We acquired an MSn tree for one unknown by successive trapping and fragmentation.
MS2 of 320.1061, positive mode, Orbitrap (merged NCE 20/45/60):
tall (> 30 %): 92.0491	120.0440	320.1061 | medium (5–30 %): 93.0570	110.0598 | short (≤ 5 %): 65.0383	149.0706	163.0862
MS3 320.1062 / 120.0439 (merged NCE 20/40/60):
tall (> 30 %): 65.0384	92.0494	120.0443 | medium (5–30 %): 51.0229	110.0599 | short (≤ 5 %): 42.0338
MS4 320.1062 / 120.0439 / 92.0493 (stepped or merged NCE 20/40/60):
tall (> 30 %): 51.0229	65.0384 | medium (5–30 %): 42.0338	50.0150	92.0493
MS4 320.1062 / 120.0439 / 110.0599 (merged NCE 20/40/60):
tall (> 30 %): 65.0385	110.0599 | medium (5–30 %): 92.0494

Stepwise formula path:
C15H18N3O3S+, minus C8H12N2O2S gives C7H6NO+, minus CO gives C6H6N+
adduct: [M+H]+
formula: C15H17N3O3S
smiles: Cc1ccc(C(=O)NCCNS(=O)(=O)c2ccccc2)cn1
